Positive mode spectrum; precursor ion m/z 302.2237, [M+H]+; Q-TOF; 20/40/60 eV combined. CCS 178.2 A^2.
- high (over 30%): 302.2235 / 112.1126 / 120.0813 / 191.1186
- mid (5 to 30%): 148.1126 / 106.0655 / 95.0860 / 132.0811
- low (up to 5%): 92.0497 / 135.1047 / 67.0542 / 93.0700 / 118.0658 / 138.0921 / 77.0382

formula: C18H27N3O
smiles: CC(C)C(CNC(=O)N1CC2CCCC2C1)c1cccnc1
